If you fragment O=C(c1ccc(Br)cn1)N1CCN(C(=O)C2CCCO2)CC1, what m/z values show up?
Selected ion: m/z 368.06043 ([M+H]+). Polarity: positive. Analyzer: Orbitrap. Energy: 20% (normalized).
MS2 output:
LARGE (> 30 %):
270.02414 71.04909 368.06061
MEDIUM (5–30 %):
226.98192
SMALL (≤ 5 %):
350.05017
